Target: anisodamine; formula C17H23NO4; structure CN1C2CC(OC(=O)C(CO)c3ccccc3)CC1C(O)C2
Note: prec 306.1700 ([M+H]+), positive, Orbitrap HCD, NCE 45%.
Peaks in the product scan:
# m/z,abundance (%)
306.1704,7
158.1172,3
140.1066,100
122.0961,20
121.0644,8
109.0644,4
103.0538,6
97.0882,5
94.0648,3
91.0538,12
83.0487,2
82.0647,8
81.0695,5
79.0538,5
58.0648,6
44.0493,2
